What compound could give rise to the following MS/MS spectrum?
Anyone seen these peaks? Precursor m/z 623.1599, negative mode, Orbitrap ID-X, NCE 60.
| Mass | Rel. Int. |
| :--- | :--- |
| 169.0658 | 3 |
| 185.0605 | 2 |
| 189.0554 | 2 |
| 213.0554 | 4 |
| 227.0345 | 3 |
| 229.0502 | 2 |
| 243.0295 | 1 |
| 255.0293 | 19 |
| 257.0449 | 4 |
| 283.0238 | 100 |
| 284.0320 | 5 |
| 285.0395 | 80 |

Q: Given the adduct [M+HCOO]-, what is the neutral mass? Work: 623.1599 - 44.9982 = 578.1617 Da.
Mass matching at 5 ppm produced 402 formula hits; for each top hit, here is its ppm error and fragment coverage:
C24H30N6O7S2 -0.1 ppm, 100%
C35H22F4N2O2 -0.1 ppm, 100%
C26H33F3O7S2 -0.5 ppm, 100%
C27H30O14 -3.2 ppm, 100%
Rather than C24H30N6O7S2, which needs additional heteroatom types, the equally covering C27H30O14 is selected (-3.2 ppm, RDBE 13).
The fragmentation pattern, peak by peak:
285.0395 C15H9O6-, loss of C13H22O10
284.0320 C15H8O6-, loss of C13H23O10
283.0238 C15H7O6-, loss of C13H24O10
257.0449 C14H9O5-, loss of C14H22O11
255.0293 C14H7O5-, loss of C14H24O11
Structural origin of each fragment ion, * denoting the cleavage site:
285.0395 *Oc1cc(O)c2c(=O)c(O*)c(-c3ccc(O)cc3)oc2c1
284.0320 *Oc1cc(O)c2c(=O)c(O*)c(-c3ccc(O)cc3)oc2c1
283.0238 *Oc1cc(O)c2c(=O)c(O*)c(-c3ccc(O)cc3)oc2c1
Assigned: Kaempferitrin / C27H30O14 / CC1OC(Oc2cc(O)c3c(=O)c(OC4OC(C)C(O)C(O)C4O)c(-c4ccc(O)cc4)oc3c2)C(O)C(O)C1O
Class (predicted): Flavonoid glycosides
Natural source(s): Arabidopsis thaliana, Chenopodiastrum murale, among others
